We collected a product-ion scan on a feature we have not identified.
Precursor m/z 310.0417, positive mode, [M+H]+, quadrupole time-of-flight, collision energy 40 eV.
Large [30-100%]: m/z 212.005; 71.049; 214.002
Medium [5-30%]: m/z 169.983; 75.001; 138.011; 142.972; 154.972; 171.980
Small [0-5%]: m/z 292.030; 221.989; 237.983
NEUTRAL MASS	309.0339
PRECURSOR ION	C13H13ClN3O2S+
FRAGMENTS	292.030 C13H11ClN3OS+; 212.005 C8H7ClN3S+; 71.049 C4H7O+
NEUTRAL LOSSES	H2O (water) to 292.030
FORMULA	C13H12ClN3O2S
RDBE	9
GROUPS	amide; benzene ring; aryl chloride
SMILES	O=C(Nc1nsc(-c2ccccc2Cl)n1)C1CCCO1
